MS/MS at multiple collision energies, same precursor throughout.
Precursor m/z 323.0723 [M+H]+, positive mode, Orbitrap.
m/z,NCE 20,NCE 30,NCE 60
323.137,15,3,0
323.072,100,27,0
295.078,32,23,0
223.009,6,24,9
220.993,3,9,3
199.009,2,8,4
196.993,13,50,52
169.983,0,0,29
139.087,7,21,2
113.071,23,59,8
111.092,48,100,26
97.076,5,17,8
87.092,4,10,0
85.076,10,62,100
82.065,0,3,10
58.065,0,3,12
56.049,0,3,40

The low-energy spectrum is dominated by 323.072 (C14H16ClN4OS+), the high-energy spectrum by 85.076 (C4H9N2+).
1. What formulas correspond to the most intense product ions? 295.078 C13H16ClN4S+; 223.009 C10H8ClN2S+; 196.993 C8H6ClN2S+; 169.983 C7H5ClNS+; 139.087 C7H11N2O+; 113.071 C5H9N2O+; 111.092 C6H11N2+; 97.076 C5H9N2+
2. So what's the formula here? C14H15ClN4OS
3. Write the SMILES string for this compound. O=C1CN(C2CN(c3nc4c(Cl)cccc4s3)C2)CCN1
